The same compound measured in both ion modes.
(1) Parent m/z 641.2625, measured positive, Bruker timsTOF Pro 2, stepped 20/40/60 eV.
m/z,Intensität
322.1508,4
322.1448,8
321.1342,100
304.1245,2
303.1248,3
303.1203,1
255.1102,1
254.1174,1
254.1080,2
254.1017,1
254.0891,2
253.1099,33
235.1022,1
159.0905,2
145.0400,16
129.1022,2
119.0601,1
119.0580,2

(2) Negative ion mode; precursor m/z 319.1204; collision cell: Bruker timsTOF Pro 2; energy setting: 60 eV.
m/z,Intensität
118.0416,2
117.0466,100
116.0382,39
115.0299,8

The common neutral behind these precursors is 320.1276 from 641.2625 as [2M+H]+, 320.1277 from 319.1204 as [M-H]-.
Formula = C18H16N4O2
Fragments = from the [M-H]- precursor, 117.0466 C7H5N2-, 116.0382 C7H4N2-, 115.0299 C7H3N2-
Name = N-(4-cyclopropaneamidophenyl)-1H-1,3-benzodiazole-5-carboxamide
Smiles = O=C(Nc1ccc(NC(=O)C2CC2)cc1)c1ccc2[nH]cnc2c1
